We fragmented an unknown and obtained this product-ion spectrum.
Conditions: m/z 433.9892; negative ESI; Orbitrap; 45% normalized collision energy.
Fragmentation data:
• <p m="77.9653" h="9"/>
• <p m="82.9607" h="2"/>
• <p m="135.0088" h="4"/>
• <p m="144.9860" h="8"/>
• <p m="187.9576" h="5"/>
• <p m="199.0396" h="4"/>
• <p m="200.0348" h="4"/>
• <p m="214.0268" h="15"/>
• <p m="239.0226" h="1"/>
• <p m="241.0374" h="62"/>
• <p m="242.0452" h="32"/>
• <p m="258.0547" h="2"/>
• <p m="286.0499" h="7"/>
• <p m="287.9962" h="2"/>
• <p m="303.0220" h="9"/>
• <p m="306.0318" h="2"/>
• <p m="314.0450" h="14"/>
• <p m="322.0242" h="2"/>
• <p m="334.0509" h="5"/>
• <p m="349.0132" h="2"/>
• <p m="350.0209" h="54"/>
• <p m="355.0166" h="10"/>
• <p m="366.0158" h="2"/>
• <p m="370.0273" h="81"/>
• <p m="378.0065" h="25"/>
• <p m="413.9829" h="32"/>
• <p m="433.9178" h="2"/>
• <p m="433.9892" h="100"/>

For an [M-H]- ion, the uncharged species has mass 433.9892 + 1.0073 = 434.9965 Da.
5 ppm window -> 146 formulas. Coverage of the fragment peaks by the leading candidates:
C10H17Cl2F2NO9S -1.0 ppm, 85%
C13H12ClFN5O5PS -1.0 ppm, 96%
C15H9F4N3O4S2 -1.3 ppm, 83%
C19H11ClFNO6S -3.4 ppm, 100%
Top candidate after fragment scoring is C19H11ClFNO6S at -3.4 ppm with RDBE 14.
Assigned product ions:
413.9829 C19H9ClNO6S-, loss of hydrogen fluoride (FH)
378.0065 C19H8NO6S-, loss of ClFH2
241.0374 C13H7NO4-, loss of C6H3ClFO2S
187.9576 C6H3ClNO2S-, loss of C13H7FO4
77.9653 NO2S-, loss of C19H10ClFO4
The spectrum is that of PGAM1-IN-1, C19H11ClFNO6S, SMILES O=c1c2c(O)cccc2oc2cc(NS(=O)(=O)c3cccc(Cl)c3F)cc(O)c12.
